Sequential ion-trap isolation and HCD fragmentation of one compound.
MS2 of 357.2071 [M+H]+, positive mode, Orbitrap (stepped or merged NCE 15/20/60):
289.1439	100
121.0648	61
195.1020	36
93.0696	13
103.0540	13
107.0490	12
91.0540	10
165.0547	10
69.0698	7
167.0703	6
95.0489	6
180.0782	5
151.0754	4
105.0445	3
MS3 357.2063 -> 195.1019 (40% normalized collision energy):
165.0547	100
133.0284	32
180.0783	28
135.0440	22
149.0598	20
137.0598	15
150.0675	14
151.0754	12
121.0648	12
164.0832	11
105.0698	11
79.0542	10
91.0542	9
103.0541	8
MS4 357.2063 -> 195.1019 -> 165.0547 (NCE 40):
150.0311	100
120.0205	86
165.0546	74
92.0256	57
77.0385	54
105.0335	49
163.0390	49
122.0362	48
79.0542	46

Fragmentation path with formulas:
C22H29O4+ -(C11H14O)-> C11H15O3+ -(C2H6)-> C9H9O3+
1. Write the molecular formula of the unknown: C22H28O4
2. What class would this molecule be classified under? Phenylpropanoids and polyketides / Stilbenes
3. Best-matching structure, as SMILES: COc1cc(CCc2ccc(OCC=C(C)C)cc2)cc(OC)c1OC
